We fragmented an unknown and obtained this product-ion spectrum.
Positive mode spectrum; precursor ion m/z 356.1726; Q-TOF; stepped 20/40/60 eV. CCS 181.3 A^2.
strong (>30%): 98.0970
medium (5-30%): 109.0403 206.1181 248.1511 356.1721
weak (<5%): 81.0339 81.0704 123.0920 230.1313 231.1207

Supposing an [M+H]+ ion, M works out to 356.1726 - 1.0073 = 355.1653 Da.
Formula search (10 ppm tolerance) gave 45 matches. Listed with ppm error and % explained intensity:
C15H22FN5O4 -0.7 ppm, 100%
C16H26N3O4P -2.2 ppm, 100%
C18H21N5O3 +2.5 ppm, 98%
Candidate C18H21N5O3 preferred (+2.5 ppm, RDBE 11); candidates such as C15H22FN5O4 achieve the same coverage only with more heteroatom kinds.
Diagnostic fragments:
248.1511 C12H18N5O+, loss of C6H4O2
206.1181 C12H16NO2+, loss of C6H6N4O
109.0403 C5H5N2O+, loss of C13H17N3O2
98.0970 C6H12N+, loss of C12H10N4O3
81.0339 C5H5O+, loss of C13H17N5O2
Taken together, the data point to 2-(furan-3-yl)-1-{2-[5-(1-methyl-1H-pyrazol-4-yl)-1,2,4-oxadiazol-3-yl]azepan-1-yl}ethan-1-one (C18H21N5O3; C1(c2noc(-c3cnn(C)c3)n2)CCCCCN1C(=O)Cc1ccoc1).
